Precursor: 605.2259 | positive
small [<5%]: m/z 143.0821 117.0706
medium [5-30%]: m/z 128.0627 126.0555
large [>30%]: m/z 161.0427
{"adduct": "[2M+H]+", "neutral_mass": "302.1089", "formula": "C16H18N2O2S", "fragments": "161.0427 C10H9S+; 143.0821 C6H11N2O2+; 126.0555 C6H8NO2+", "smiles": "CC(NC(=O)C1CCNC(=O)C1)c1cc2ccccc2s1", "instrument": "Bruker timsTOF Pro 2", "collision_energy": "60 eV", "ccs": "227.9"}
